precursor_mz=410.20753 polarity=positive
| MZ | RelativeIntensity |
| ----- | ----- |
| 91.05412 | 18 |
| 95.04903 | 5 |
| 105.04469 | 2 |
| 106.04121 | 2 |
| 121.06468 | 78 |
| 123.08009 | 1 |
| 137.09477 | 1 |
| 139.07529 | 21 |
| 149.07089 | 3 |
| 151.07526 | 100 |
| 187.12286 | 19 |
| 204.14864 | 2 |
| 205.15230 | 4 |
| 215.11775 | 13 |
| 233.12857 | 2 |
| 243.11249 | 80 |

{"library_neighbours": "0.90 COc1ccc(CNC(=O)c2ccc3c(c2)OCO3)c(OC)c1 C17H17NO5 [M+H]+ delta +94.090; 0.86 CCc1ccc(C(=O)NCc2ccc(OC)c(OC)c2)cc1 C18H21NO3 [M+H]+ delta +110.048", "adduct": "[M+H]+", "formula": "C23H27N3O4", "fragments": "243.11249 C14H15N2O2+; 215.11775 C13H15N2O+; 187.12286 C12H15N2+; 151.07526 C9H11O2+; 139.07529 C8H11O2+; 121.06468 C8H9O+; 95.04903 C6H7O+; 91.05412 C7H7+", "diagnostic_ions": "121.06468 = methoxybenzyl, 91.05412 = benzyl/tropylium", "class": "Organic acids and derivatives > Carboxylic acids and derivatives > Amino acids, peptides, and analogues", "groups": "amide; lactam; methoxy; aniline nitrogen; benzene ring; piperidine", "name": "N-[(2,4-DIMETHOXYPHENYL)METHYL]-5-METHYL-6-OXO-5H,6H,6AH,7H,8H,9H,10H-PYRIDO[1,2-A]QUINOXALINE-3-CARBOXAMIDE", "smiles": "N1(C)C(=O)C2CCCCN2c2ccc(C(=O)NCc3ccc(OC)cc3OC)cc21", "instrument": "Orbitrap ID-X", "collision_energy": "NCE 60%"}
